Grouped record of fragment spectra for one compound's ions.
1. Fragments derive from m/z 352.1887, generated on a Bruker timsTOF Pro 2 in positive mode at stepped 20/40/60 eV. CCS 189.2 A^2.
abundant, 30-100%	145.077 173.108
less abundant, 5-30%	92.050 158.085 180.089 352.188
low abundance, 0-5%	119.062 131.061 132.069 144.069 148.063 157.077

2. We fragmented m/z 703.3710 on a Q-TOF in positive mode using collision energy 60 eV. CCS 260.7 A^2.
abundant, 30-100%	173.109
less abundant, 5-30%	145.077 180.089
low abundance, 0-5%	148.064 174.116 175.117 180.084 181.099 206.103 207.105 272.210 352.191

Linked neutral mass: 351.1814 from 352.1887 as [M+H]+, 351.1819 from 703.3710 as [2M+H]+
Q: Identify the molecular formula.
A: C18H21N7O
Q: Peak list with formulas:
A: from the [2M+H]+ precursor, 180.089 C7H10N5O+; 174.116 C11H14N2+; 173.109 C11H13N2+; 145.077 C9H9N2+
Q: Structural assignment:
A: CCn1c(C(C)Nc2cc(COC)nc3ncnn23)nc2ccccc21
